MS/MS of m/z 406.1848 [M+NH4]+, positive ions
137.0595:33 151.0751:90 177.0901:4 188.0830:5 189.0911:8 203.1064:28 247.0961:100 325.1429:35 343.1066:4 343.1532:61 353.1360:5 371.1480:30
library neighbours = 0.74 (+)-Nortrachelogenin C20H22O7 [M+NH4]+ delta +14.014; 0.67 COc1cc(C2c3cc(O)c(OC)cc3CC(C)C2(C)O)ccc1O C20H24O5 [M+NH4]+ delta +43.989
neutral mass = 388.1522
formula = C21H24O7
smiles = c1cc(CC2COC(=O)C2(O)Cc2ccc(O)c(OC)c2)cc(OC)c1OC
name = Trachelogenin
instrument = Orbitrap ID-X
collision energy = NCE 20%
